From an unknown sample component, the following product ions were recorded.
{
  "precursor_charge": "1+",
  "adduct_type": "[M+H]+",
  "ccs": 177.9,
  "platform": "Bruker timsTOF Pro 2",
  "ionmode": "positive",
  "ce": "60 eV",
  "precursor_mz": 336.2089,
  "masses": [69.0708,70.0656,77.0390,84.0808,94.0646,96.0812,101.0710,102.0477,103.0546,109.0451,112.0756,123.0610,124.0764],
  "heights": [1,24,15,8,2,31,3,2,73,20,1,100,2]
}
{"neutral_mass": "335.2009", "precursor_ion": "C18H27FN3O2+", "fragments": "123.0610 C8H8F+, 109.0451 C7H6F+, 103.0546 C8H7+, 96.0812 C6H10N+, 84.0808 C5H10N+, 77.0390 C6H5+, 70.0656 C4H8N+", "diagnostic_ions": "109.0451 = fluorobenzyl, 84.0808 = tetrahydropyridinium (piperidine type), 77.0390 = phenyl", "formula": "C18H26FN3O2", "rdbe": "7", "groups": "amide; tertiary amine; benzene ring; piperidine; aryl fluoride", "smiles": "CNC(=O)CN1CCC(NC(=O)CC(C)c2ccccc2F)CC1"}
